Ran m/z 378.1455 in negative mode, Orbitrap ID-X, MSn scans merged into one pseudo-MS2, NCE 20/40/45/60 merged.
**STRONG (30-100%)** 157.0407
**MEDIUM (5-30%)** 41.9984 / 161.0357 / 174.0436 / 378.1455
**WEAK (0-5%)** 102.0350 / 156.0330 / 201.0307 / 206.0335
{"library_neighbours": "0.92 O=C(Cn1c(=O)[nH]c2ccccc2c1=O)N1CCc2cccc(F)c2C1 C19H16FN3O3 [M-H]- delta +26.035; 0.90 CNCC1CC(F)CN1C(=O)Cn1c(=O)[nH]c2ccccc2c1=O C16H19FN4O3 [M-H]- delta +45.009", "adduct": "[M-H]-", "formula": "C21H21N3O4", "fragments": "201.0307 C10H5N2O3-; 174.0436 C9H6N2O2-; 161.0357 C8H5N2O2-; 157.0407 C9H5N2O-; 41.9984 CNO-", "diagnostic_ions": "41.9984 = cyanate", "smiles": "COc1ccc(C2CCCN2C(=O)Cn2c(=O)[nH]c3ccccc3c2=O)cc1"}
